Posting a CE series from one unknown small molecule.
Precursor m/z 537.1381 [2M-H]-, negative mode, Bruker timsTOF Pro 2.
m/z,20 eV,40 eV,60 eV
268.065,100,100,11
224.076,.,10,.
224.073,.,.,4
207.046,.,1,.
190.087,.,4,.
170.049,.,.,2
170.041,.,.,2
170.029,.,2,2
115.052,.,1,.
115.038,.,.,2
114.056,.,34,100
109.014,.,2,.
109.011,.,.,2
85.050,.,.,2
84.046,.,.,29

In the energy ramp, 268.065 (C12H14NO4S-) starts as the base peak and 114.056 (C5H8NO2-) ends as it.
Main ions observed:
268.065 C12H14NO4S-, 114.056 C5H8NO2-, 84.046 C4H6NO-
Which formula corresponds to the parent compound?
C12H15NO4S
Proposed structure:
O=C(O)CC(NC(=O)C1CCOC1)c1cccs1
